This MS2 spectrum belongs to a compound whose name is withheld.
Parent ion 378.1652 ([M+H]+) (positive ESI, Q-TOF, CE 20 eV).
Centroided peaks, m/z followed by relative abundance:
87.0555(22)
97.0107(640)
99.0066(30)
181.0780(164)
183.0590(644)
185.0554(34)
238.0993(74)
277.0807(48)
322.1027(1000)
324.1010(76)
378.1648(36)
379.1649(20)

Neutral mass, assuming [M+H]+: 378.1652 - 1.0073 = 377.1579 Da.
Accurate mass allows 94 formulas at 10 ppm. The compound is C19H24FN3O2S (+1.6 ppm, 9 rings plus double bonds).
Proposed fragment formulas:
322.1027 C15H17FN3O2S+, loss of butene (C4H8)
238.0993 C11H13FN3O2+, loss of C8H12S
183.0590 C8H11N2OS+, loss of C11H14FNO
181.0780 C9H10FN2O+, loss of C10H15NOS
97.0107 C5H5S+, loss of C14H20FN3O2
Substructure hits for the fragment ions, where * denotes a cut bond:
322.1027 *N(CC(=O)NCc1cccs1)CC(=O)Nc1ccc(F)cc1
238.0993 *CNC(=O)CN(*)CC(=O)Nc1ccc(F)cc1
183.0590 *CN(*)CC(=O)NCc1cccs1
181.0780 *CN(*)CC(=O)Nc1ccc(F)cc1
The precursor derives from 2-[tert-butyl({[(4-fluorophenyl)carbamoyl]methyl})amino]-N-[(thiophen-2-yl)methyl]acetamide (C19H24FN3O2S), SMILES Fc1ccc(NC(=O)CN(CC(=O)NCc2cccs2)C(C)(C)C)cc1.
Some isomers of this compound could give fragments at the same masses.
